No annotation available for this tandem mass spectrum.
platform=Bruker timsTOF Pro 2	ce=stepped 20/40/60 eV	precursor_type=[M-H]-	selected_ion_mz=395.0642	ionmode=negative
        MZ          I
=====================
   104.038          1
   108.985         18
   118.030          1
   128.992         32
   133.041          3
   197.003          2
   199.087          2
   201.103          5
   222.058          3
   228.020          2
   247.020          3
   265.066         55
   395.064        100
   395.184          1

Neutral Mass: 396.0711
Formula: C18H18ClFN2O3S
Rdbe: 10
Smiles: c1cc(S(=O)(=O)NC2CCCC2)ccc1NC(=O)c1ccc(Cl)cc1F
